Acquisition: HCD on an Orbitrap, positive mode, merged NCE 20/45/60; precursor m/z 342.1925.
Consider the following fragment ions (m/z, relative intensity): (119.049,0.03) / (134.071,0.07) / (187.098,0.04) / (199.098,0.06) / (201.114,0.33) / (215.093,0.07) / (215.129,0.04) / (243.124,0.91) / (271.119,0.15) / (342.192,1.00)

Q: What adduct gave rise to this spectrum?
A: [M+H]+
Q: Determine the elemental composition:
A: C18H23N5O2
Q: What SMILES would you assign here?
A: O=C(C1CN(c2nccn3nc(C4CC4)cc23)CCO1)N1CCCC1
